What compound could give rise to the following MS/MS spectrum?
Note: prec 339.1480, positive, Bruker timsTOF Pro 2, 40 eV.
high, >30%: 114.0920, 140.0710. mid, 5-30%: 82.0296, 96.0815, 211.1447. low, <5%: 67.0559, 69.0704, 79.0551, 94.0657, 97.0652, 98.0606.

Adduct [M+H]+ -> M = 339.1480 - 1.0073 = 338.1407 Da
54 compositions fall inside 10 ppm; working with C17H23ClN2O3 (+3.0 ppm; RDBE 7).
Interpreting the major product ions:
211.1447 C11H19N2O2+, loss of C6H5ClO
140.0710 C7H10NO2+, loss of C10H14ClNO
114.0920 C6H12NO+, loss of C11H12ClNO2
98.0606 C5H8NO+, loss of C12H16ClNO2
97.0652 C6H9O+, loss of C11H15ClN2O2
96.0815 C6H10N+, loss of C11H14ClNO3
82.0296 C4H4NO+, loss of C13H20ClNO2
79.0551 C6H7+, loss of C11H17ClN2O3
Observed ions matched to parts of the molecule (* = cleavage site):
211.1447 *C(CC)CNC(=O)N1CC2CCC(C1)O2
140.0710 *C(=O)N1CC2CCC(C1)O2
114.0920 *N1CC2CCC(C1)O2
98.0606 *C(=O)NCC(*)CC
Final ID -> CCC(CNC(=O)N1CC2CCC(C1)O2)Oc1ccccc1Cl | C17H23ClN2O3
